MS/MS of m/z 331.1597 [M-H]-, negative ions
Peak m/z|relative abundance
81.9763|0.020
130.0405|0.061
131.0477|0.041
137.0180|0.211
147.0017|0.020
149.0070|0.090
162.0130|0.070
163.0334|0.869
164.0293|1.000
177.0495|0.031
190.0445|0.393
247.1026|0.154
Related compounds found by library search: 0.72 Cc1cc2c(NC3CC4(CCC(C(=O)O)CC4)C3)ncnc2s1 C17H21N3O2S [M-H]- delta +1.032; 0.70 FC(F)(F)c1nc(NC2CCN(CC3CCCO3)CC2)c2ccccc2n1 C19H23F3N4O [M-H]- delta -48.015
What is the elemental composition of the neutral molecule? C17H24N4OS
Which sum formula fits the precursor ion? C17H23N4OS-
What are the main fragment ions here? 190.0445 C9H8N3S-; 164.0293 C7H6N3S-; 163.0334 C8H7N2S-
Equivalents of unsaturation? 8
Structure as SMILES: c1sc2ncnc(NC3CCN(C(=O)CC(C)C)CC3)c2c1C
Known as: 3-methyl-1-[4-({5-methylthieno[2,3-d]pyrimidin-4-yl}amino)piperidin-1-yl]butan-1-one
Instrument: Bruker timsTOF Pro 2
Which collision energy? 60 eV
CCS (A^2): 189.1
